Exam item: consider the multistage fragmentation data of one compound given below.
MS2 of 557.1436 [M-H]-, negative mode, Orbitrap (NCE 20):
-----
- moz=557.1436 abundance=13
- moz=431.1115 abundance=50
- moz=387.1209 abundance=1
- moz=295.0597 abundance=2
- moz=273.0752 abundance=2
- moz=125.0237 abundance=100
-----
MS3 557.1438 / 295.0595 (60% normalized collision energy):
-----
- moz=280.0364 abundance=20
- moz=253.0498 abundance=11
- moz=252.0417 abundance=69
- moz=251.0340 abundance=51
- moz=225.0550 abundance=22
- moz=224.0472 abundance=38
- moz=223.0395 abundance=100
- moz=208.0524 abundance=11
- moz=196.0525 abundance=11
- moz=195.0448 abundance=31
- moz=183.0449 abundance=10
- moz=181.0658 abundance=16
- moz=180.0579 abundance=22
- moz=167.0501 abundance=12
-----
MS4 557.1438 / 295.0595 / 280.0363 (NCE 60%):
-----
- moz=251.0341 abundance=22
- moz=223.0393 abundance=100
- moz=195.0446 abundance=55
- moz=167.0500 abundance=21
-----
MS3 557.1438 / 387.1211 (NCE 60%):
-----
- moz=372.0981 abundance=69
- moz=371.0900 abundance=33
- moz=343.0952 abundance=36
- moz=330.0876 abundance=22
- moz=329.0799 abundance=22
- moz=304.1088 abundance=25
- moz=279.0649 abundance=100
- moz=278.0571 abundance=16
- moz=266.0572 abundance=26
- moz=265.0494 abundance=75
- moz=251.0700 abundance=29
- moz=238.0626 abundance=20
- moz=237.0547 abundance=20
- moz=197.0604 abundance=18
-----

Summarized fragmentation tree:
C31H25O10-, minus C14H14O5 gives C17H11O5-, minus CH3 gives C16H8O5-
C31H25O10-, minus C7H6O5 gives C24H19O5-
1. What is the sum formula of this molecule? C31H26O10
2. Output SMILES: COc1ccc(C2Oc3cc(O)cc(O)c3C(=O)C2c2c(O)cc3c(c2O)CC(O)C(c2ccc(O)cc2)O3)cc1
